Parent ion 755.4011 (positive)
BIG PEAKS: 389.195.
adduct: [2M+Na]+
formula: C21H26N4O2
instrument: Bruker timsTOF Pro 2
collision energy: 40 eV
ccs: 270.7
